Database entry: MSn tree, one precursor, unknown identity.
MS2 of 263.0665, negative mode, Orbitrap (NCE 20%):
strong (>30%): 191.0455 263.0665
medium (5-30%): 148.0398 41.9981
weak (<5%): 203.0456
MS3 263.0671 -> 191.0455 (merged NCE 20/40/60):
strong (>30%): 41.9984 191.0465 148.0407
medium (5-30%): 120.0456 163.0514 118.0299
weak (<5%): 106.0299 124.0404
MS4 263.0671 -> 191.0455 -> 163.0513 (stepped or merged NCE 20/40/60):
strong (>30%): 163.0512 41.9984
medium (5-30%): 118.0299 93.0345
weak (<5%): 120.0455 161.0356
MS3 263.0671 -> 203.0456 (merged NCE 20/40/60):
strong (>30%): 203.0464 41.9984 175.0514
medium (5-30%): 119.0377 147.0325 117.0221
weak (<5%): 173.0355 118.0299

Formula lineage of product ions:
C12H11N2O5- -(C3H4O2)-> C9H7N2O3- -(CO)-> C8H7N2O2-
C12H11N2O5- -(C2H4O2)-> C10H7N2O3-
Q: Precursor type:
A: [M-H]-
Q: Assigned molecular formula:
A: C12H12N2O5
Q: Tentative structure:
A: O=C(O)CCNC(=O)c1ccc2c(c1)OCC(=O)N2
